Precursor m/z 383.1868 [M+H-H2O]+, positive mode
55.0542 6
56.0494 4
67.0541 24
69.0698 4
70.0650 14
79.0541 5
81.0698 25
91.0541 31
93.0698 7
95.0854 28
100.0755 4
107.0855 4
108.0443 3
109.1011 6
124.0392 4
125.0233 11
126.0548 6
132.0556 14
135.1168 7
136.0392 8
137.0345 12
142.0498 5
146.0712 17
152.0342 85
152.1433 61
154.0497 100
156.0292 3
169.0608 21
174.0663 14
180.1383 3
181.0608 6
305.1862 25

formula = C24H24N4O2
fragments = 95.0854 C7H11+, 91.0541 C7H7+, 81.0698 C6H9+
smiles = O=C(CCc1nc2ncccc2[nH]1)N(Cc1ccccc1)CC(O)c1ccccc1
instrument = Orbitrap ID-X
collision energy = NCE 60
